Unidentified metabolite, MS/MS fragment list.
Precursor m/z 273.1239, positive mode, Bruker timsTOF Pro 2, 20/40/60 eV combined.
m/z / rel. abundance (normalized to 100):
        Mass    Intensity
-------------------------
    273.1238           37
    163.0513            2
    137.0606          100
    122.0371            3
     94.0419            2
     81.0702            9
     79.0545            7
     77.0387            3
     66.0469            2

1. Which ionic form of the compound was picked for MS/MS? [M+H]+
2. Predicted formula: C15H16N2O3
3. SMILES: n1cccc2c1OCCN2C(=O)c1cc(C)c(CC)o1
